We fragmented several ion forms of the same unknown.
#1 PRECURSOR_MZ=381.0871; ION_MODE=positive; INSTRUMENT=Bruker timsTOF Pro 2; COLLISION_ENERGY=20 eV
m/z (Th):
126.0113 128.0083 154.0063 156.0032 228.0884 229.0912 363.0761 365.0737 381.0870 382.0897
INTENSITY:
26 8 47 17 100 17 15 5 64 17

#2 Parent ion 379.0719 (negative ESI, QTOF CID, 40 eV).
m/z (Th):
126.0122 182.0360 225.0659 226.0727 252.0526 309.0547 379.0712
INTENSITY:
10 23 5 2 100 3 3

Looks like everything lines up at 380.0798 from 381.0871 as [M+H]+, 380.0792 from 379.0719 as [M-H]- neutral.
Formula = C18H13ClN6O2
Fragments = from the [M-H]- precursor, 252.0526 C12H6N5O2-, 126.0122 C6H5ClN-
Smiles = C(C(=O)Nc1ccc(-n2ncc3c(=O)[nH]cnc32)cc1)c1ccc(Cl)cn1
